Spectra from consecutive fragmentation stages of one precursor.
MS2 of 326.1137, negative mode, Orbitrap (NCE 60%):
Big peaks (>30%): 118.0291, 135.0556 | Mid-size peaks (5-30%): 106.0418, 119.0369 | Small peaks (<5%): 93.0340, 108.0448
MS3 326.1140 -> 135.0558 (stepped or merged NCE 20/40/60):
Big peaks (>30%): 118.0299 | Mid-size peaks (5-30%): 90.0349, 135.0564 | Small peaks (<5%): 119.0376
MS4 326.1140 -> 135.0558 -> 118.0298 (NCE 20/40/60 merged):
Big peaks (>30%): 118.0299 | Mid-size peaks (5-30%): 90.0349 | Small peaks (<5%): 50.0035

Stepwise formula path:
C17H16N3O4- -(C10H9NO3)-> C7H7N2O- -(H3N)-> C7H4NO-
Adduct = [M-H]-
Formula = C17H17N3O4
Smiles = Cc1ccc(NC(=O)NN=Cc2ccc(OCC(=O)O)cc2)cc1
